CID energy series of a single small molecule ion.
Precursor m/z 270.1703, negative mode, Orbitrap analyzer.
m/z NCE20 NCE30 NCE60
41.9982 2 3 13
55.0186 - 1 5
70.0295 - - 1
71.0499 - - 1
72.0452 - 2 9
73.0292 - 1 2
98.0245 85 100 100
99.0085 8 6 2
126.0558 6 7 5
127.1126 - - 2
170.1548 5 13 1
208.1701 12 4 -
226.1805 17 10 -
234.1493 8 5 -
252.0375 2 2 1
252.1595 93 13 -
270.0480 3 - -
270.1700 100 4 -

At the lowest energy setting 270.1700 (C14H24NO4-) is the base peak; at the highest, 98.0245 (C4H4NO2-) is.
- Which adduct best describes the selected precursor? [M-H]-
- Which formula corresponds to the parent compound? C14H25NO4
- Assigned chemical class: Lipids and lipid-like molecules > Fatty Acyls > Fatty amides
- Predicted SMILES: CCCCCCCC(=O)C(C)NC(=O)CCC(=O)O
